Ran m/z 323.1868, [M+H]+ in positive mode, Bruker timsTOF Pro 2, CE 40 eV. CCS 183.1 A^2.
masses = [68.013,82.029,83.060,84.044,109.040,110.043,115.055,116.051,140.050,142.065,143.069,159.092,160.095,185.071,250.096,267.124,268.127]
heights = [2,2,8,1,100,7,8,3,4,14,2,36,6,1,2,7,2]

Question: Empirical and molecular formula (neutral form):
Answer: C19H22N4O
Question: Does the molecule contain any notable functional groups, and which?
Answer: amide; nitrile; benzene ring; pyrazole
Question: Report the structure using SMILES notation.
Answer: Cc1c(C(=O)NC2(c3cccc(C#N)c3)CC2)cnn1C(C)(C)C
